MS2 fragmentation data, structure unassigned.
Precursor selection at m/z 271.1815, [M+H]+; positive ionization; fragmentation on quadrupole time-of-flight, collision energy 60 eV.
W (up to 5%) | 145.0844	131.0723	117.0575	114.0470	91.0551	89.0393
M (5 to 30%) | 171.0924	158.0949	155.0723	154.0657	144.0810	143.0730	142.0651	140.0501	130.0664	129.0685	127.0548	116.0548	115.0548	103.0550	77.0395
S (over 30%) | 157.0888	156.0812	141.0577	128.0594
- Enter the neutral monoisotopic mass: 270.1732
- Formula, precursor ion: C17H23N2O+
- Base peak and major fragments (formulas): 157.0888 C11H11N+, 156.0812 C11H10N+, 154.0657 C11H8N+, 144.0810 C10H10N+, 141.0577 C10H7N+
- Formula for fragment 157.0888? C11H11N+
- m/z 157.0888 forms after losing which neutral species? C6H12NO
- State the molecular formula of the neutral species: C17H22N2O
- how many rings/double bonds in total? 8
- What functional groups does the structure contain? secondary amine, benzene ring, pyridine
- What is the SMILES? Cc1ccc2cc(CNC(C)C3CCOC3)ccc2n1
- Name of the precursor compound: [(2-methylquinolin-6-yl)methyl][1-(oxolan-3-yl)ethyl]amine
